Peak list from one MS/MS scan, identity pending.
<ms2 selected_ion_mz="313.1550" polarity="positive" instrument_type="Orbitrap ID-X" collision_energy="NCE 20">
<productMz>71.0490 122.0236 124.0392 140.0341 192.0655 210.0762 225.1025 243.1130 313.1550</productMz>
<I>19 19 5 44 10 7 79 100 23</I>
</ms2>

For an [M+H]+ ion, the uncharged species has mass 313.1550 - 1.0073 = 312.1477 Da.
Against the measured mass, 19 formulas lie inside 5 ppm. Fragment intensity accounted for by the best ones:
C10H22ClFN6O2 +0.1 ppm, 73%
C18H20N2O3 +1.1 ppm, 97%
C8H18F2N8O3 +2.3 ppm, 73%
C12H21N6O2P +4.4 ppm, 79%
Looks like C18H20N2O3 is the answer: fragments fit, +1.1 ppm, RDBE 10.
Annotated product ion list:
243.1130 C14H15N2O2+, loss of C4H6O
225.1025 C14H13N2O+, loss of C4H8O2
192.0655 C10H10NO3+, loss of C8H11N
122.0236 C6H4NO2+, loss of C12H17NO
71.0490 C4H7O+, loss of C14H14N2O2
Substructures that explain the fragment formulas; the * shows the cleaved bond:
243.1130 *Oc1ncccc1C(=O)Nc1ccc(C)c(C)c1
225.1025 *c1ncccc1C(=O)Nc1ccc(C)c(C)c1
192.0655 *C(=O)c1cccnc1OC1CCOC1
122.0236 *Oc1ncccc1C(*)=O
The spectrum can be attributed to N-(3,4-dimethylphenyl)-2-(oxolan-3-yloxy)pyridine-3-carboxamide, C18H20N2O3, Cc1ccc(NC(=O)c2cccnc2OC2CCOC2)cc1C.
Configuration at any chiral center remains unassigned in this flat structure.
